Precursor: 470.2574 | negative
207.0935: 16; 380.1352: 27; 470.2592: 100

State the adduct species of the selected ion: [M-H]-. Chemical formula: C28H33N5O2. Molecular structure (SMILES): CC1Cc2ccccc2N1C1CCN(C(=O)C2CCCN(C(=O)c3ccc4[nH]ncc4c3)C2)CC1. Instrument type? Orbitrap ID-X. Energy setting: NCE 20%.
